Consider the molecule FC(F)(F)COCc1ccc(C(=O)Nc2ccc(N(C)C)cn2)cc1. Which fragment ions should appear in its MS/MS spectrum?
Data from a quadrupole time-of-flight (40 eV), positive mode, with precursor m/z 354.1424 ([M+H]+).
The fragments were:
- (77.0385; 2) <C6H5+>
- (79.0416; 4) <C5H5N+>
- (80.0494; 5) <C5H6N+>
- (81.0573; 5)
- (89.0387; 10) <C7H5+>
- (92.0497; 7) <C6H6N+>
- (93.0573; 8) <C6H7N+>
- (94.0653; 13) <C6H8N+>
- (95.0608; 3) <C5H7N2+>
- (104.0497; 4) <C7H6N+>
- (106.0527; 13) <C6H6N2+>
- (119.0606; 3) <C7H7N2+>
- (121.0762; 100) <C7H9N2+>
- (139.0870; 3)
- (189.0527; 5) <C9H8F3O+>
- (217.0478; 62) <C10H8F3O2+>
- (336.1316; 22) <C17H17F3N3O+>
- (354.1417; 2) <C17H19F3N3O2+>
Collision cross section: 187.9
